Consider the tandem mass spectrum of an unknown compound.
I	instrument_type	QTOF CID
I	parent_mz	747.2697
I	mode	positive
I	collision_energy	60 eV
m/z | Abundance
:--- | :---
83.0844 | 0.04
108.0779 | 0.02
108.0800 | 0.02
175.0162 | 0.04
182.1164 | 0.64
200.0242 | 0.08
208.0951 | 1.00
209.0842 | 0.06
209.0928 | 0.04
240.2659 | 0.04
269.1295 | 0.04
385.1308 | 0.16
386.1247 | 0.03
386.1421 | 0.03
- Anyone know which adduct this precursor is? [2M+Na]+
- Proposed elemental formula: C17H22N4O3S
- Which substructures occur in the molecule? ester, methoxy, urea, benzene ring
- Tentative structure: C(CC)(CC)(CC(=O)OC)NC(=O)Nc1nc(-c2ccccc2)ns1
